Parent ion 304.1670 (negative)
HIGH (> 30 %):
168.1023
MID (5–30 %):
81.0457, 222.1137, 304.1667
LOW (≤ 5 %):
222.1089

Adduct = [M-H]-
Neutral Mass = 305.1739
Formula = C16H23N3O3
Smiles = Cc1cnn(CCC(=O)N2C(C(=O)O)CC3CCCCC32)c1
Instrument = Bruker timsTOF Pro 2
Collision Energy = 20/40/60 eV combined
Ccs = 252.8
